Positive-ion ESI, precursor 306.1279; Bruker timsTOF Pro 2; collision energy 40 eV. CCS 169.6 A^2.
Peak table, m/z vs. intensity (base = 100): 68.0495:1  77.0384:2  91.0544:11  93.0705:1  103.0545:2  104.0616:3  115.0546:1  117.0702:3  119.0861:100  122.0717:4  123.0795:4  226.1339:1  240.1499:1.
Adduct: [M+H]+
Formula: C15H19N3O2S
Smiles: Cc1cc(C)cc(CS(=O)(=O)Cc2nc(C3CC3)n[nH]2)c1
